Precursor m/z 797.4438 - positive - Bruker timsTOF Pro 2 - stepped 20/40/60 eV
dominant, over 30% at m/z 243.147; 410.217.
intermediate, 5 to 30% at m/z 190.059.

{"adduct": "[2M+Na]+", "neutral_mass": "387.2270", "formula": "C20H29N5O3", "fragments": "410.217 C20H29N5NaO3+, 243.147 C13H20N2NaO+, 190.059 C7H9N3NaO2+", "groups": "alcohol, methoxy, tertiary amine, urea, benzene ring, piperidine, pyrazole", "smiles": "COCCn1ccc(NC(=O)NC2CN(Cc3ccccc3)CCC2CO)n1"}
